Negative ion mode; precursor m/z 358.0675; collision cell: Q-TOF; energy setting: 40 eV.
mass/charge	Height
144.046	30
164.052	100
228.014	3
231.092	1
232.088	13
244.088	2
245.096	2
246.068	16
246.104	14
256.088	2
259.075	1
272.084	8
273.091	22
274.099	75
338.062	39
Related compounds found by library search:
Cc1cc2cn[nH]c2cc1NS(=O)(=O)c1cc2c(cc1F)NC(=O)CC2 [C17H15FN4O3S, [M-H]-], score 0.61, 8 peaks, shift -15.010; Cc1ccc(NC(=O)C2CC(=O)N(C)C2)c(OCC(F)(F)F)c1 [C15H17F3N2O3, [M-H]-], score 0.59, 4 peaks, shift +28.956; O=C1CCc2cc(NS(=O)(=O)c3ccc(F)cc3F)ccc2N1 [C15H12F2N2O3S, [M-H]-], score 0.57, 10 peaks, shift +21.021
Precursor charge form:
[M-H]-
Possible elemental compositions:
C17H14FN3O3S (+2.2 ppm), C14H21ClF3NS2 (-2.3 ppm), C14H12F3N3O5 (+5.2 ppm), C17H14F5NS (-5.4 ppm); 118 CHNOPSFCl formulas within 10 ppm
Assigned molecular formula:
C17H14FN3O3S
Candidate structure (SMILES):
O=C1CCc2cc(S(=O)(=O)Nc3cccc4cc[nH]c34)c(F)cc2N1
